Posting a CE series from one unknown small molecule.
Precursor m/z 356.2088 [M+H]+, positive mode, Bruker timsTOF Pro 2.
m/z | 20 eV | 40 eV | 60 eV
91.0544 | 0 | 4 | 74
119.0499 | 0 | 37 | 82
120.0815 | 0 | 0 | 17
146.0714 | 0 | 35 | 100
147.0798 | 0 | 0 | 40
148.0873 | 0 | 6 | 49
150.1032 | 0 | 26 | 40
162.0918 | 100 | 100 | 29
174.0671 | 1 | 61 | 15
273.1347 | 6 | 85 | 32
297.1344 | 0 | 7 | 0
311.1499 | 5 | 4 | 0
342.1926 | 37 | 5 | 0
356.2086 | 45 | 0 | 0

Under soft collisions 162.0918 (C10H12NO+) leads; under hard collisions 146.0714 (C8H8N3+) leads.
Q: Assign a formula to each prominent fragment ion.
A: 342.1926 C18H24N5O2+, 174.0671 C9H8N3O+, 162.0918 C10H12NO+, 150.1032 C8H12N3+, 148.0873 C8H10N3+, 147.0798 C10H11O+, 146.0714 C8H8N3+, 120.0815 C8H10N+
Q: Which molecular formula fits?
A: C19H25N5O2
Q: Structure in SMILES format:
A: CN(C)Cc1ccccc1C(=O)NC1CCCN(c2ccn(C)n2)C1=O
Q: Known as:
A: 2-[(dimethylamino)methyl]-N-[1-(1-methyl-1H-pyrazol-3-yl)-2-oxopiperidin-3-yl]benzamide
